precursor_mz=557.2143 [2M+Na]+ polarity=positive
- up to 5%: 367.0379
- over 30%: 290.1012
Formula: C14H13N5O
Rdbe: 11
Instrument: Bruker timsTOF Pro 2
Collision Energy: 20/40 eV combined
Ccs: 229.8
